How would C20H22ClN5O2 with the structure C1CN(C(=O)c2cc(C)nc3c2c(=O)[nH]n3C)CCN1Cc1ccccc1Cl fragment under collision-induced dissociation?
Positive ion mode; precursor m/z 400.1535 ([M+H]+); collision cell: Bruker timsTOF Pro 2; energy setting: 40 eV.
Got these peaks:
**MAJOR** 125.0160
**MODERATE** 84.0687 162.0674 189.0784 190.0630 233.1045 259.1197 274.1309 400.1550
**MINOR** 89.0395 208.0758 231.0889 232.0961 245.1041 256.1199 357.1127
